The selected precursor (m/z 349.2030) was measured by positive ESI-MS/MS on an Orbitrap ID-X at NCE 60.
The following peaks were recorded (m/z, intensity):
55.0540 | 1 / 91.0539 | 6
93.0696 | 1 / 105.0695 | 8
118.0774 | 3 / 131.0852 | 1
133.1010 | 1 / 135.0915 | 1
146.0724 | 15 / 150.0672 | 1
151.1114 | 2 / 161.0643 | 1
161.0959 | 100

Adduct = [M+H]+
Neutral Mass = 348.1950
Precursor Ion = C21H25N4O+
Fragments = 161.0959 C11H13O+, 105.0695 C8H9+, 91.0539 C7H7+
Formula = C21H24N4O
Rdbe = 12
Groups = aniline nitrogen; benzene ring
Smiles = CC(C)(C)c1ccc(C(=O)n2nc(-c3ccc(C)c(C)c3)nc2N)cc1
